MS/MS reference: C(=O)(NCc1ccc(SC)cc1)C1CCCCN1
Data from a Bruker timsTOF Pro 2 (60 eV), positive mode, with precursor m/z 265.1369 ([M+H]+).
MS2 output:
	pk 139.039 3
	pk 137.042 36 (C8H9S+)
	pk 122.019 100 (C7H6S+)
	pk 121.011 53 (C7H5S+)
	pk 84.081 46 (C5H10N+)
	pk 78.047 15 (C6H6+)
	pk 77.038 3 (C6H5+)
Collision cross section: 172.6
